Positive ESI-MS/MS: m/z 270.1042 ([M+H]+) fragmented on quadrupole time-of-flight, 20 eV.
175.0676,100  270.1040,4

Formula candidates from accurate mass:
C17H16ClN (-0.8 ppm), C15H12FN3O (+1.8 ppm), C7H16FN5O3S (+4.2 ppm), C11H21Cl2NO2 (+7.4 ppm), C10H18F2NO3P (-8.6 ppm); 21 CHNOPSFCl formulas within 10 ppm
Top-ranked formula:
C15H12FN3O
Write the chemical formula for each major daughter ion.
175.0676 C10H8FN2+
Enter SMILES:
O=c1ccccn1Cc1ccn(-c2cccc(F)c2)n1
